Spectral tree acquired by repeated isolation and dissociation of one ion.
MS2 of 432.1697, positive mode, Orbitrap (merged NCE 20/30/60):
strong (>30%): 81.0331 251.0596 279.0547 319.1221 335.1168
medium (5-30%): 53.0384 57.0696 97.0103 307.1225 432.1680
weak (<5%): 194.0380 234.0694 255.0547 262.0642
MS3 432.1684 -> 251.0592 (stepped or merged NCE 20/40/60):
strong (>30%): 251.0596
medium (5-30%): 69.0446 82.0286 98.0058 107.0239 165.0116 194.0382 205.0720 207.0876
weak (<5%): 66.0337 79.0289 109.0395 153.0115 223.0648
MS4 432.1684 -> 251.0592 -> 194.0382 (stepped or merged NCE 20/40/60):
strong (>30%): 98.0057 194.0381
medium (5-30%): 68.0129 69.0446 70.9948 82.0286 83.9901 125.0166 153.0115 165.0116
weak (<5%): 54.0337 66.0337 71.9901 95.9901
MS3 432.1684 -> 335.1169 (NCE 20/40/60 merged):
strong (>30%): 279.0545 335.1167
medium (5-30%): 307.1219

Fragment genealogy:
C20H26N5O4S+ -(C10H15NO2)-> C10H11N4O2S+
C20H26N5O4S+ -(C5H7NO)-> C15H19N4O3S+
Which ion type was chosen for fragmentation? [M+H]+
From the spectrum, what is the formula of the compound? C20H25N5O4S
Candidate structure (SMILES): Cn1c(=O)c2c(SCC(=O)NCc3ccco3)nc(CC(C)(C)C)nc2n(C)c1=O
